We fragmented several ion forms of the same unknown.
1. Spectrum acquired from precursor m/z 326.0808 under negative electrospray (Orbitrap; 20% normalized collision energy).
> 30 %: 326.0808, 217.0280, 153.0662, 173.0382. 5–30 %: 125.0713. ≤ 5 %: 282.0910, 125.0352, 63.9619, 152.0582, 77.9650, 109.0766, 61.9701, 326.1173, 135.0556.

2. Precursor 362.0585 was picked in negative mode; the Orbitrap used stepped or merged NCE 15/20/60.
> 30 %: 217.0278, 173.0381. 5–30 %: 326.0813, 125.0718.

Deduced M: 327.0881 from 326.0808 as [M-H]-; 327.0891 from 362.0585 as [M+Cl]-.
formula	C13H17N3O5S
fragments	from the [M-H]- precursor, 217.0280 C7H9N2O4S-; 173.0382 C6H9N2O2S-; 153.0662 C7H9N2O2-; 125.0713 C6H9N2O-
smiles	CCN1C=C(C(=O)OCc2c(C)noc2C)C(C)=NS1(=O)=O
name	(3,5-DIMETHYL-4-ISOXAZOLYL)METHYL 2-ETHYL-5-METHYL-2H-1,2,6-THIADIAZINE-4-CARBOXYLATE 1,1-DIOXIDE
